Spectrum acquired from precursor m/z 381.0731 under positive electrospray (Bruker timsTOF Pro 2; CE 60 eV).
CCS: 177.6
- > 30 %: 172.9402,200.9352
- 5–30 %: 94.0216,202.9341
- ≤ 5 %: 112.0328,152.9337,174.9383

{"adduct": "[M+H]+", "formula": "C16H18BrFN4O", "smiles": "CC(C)Cc1nnc2n1CCN(C(=O)c1ccc(F)cc1Br)C2", "name": "7-(2-bromo-4-fluorobenzoyl)-3-(2-methylpropyl)-5H,6H,7H,8H-[1,2,4]triazolo[4,3-a]pyrazine"}
